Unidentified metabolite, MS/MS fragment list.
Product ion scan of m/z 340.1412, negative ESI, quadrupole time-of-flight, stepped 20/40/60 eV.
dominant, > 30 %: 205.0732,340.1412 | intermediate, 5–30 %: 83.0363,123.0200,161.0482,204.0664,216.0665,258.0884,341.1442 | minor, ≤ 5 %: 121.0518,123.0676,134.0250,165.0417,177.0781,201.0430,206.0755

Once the [M-H]- adduct is accounted for, M = 340.1412 + 1.0073 = 341.1485 Da.
Neutral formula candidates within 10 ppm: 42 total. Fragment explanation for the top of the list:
C17H19N5O3 -0.9 ppm, 96%
C12H20ClN9O +1.6 ppm, 96%
C11H20N9O2P +2.1 ppm, 96%
C15H18F3N5O +6.2 ppm, 96%
Coverage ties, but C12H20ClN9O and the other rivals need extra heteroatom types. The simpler C17H19N5O3 is right (-0.9 ppm; RDBE 11).
Fragment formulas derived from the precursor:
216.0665 C12H10NO3-, loss of C5H8N4
205.0732 C9H9N4O2-, loss of C8H9NO
204.0664 C11H10NO3-, loss of C6H8N4
165.0417 C6H5N4O2-, loss of C11H13NO
161.0482 C7H5N4O-, loss of C10H13NO2
134.0250 C7H4NO2-, loss of C10H14N4O
123.0676 C5H7N4-, loss of C12H11NO3
123.0200 C5H3N2O2-, loss of C12H15N3O
83.0363 C2H3N4-, loss of C15H15NO3
Substructure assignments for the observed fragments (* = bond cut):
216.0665 *C(=O)C1CC(=O)N(c2ccc(OC)cc2)C1
205.0732 *C(=O)CC(*)C(=O)Nc1nncn1C1CC1
204.0664 *Oc1ccc(N2CC(C(*)=O)CC2=O)cc1
161.0482 *C(*)C(=O)Nc1nncn1C1CC1
Compound: N-(4-cyclopropyl-4H-1,2,4-triazol-3-yl)-1-(4-methoxyphenyl)-5-oxopyrrolidine-3-carboxamide. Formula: C17H19N5O3. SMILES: COc1ccc(N2CC(C(=O)Nc3nncn3C3CC3)CC2=O)cc1.
